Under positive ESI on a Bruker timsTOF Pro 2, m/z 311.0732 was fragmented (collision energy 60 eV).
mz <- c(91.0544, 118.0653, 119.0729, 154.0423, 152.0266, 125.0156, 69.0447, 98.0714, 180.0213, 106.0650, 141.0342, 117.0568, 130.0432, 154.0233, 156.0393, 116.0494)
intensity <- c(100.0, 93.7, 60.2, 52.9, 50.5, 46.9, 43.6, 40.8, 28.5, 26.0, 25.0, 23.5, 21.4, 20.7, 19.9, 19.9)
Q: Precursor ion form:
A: [M+H]+
Q: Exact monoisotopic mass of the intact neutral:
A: 310.0655
Q: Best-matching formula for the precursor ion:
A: C13H16ClN4OS+
Q: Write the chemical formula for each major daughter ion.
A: 154.0423 C8H9ClN+; 152.0266 C8H7ClN+; 119.0729 C8H9N+; 118.0653 C8H8N+; 91.0544 C7H7+
Q: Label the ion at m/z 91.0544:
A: C7H7+
Q: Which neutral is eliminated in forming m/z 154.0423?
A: C5H7N3OS
Q: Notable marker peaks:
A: 125.0156 = chlorobenzyl
Q: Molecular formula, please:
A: C13H15ClN4OS
Q: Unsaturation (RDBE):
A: 8
Q: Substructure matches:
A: amide, thioether, benzene ring, aryl chloride
Q: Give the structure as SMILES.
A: Cc1ccc(NC(=O)CSc2nnc(C)n2C)c(Cl)c1
